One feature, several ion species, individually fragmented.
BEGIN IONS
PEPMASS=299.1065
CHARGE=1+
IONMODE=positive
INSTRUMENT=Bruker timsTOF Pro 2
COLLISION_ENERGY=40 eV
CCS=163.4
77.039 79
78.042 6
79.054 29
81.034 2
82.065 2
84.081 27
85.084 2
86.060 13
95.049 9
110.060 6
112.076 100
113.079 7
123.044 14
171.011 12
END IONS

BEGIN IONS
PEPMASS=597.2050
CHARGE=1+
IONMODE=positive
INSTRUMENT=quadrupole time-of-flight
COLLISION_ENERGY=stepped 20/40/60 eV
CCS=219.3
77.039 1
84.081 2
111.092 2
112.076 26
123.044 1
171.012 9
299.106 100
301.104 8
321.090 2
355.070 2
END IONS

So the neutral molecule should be 298.0992 from 299.1065 as [M+H]+; 298.0989 from 597.2050 as [2M+H]+.
Give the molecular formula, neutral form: C13H18N2O4S. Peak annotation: from the [M+H]+ precursor, 112.076 C6H10NO+, 86.060 C4H8NO+, 84.081 C5H10N+, 79.054 C6H7+, 77.039 C6H5+. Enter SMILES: COc1ccccc1S(=O)(=O)NC1CCN(C)C(=O)C1.
